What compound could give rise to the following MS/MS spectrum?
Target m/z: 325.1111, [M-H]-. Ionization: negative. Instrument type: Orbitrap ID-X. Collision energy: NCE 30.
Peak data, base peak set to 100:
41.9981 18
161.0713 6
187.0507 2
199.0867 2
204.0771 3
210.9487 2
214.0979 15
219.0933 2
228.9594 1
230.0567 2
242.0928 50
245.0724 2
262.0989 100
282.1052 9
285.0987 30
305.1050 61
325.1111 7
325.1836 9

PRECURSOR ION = C14H15F2N4O3-
FRAGMENTS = 305.1050 C14H14FN4O3-; 285.0987 C14H13N4O3-; 262.0989 C13H13FN3O2-; 242.0928 C13H12N3O2-; 41.9981 CNO-
NEUTRAL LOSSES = FH (hydrogen fluoride) to 305.1050
DIAGNOSTIC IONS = 41.9981 = cyanate
FORMULA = C14H16F2N4O3
GROUPS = amide; imide; primary amine; urea; benzene ring
SMILES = NC(CC(F)F)C(=O)Nc1ccc(C2CC(=O)NC(=O)N2)cc1
